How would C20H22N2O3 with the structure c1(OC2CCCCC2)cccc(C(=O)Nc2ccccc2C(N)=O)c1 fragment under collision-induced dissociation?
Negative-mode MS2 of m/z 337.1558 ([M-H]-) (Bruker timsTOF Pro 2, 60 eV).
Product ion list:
92.0276 76 C6H4O-
117.0461 8 C7H5N2-
118.0314 14 C7H4NO-
180.0692 15
181.0547 14 C12H7NO-
207.0572 17 C13H7N2O-
208.0657 100 C13H8N2O-
209.0491 9 C13H7NO2-
210.0576 36 C13H8NO2-
235.0501 5 C14H7N2O2-
235.0534 9
236.0609 36 C14H8N2O2-
Collision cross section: 189.7
